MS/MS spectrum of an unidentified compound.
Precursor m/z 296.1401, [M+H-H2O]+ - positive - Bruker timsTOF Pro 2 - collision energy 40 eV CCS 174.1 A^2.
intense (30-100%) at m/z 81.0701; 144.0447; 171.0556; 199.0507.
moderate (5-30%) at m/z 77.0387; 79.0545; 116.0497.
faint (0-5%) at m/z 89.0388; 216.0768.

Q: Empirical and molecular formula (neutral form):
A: C17H19N3O3
Q: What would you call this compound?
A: N-[(1-hydroxycyclopentyl)methyl]-5-phenoxypyrazine-2-carboxamide
Q: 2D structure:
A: O=C(NCC1(O)CCCC1)c1cnc(Oc2ccccc2)cn1
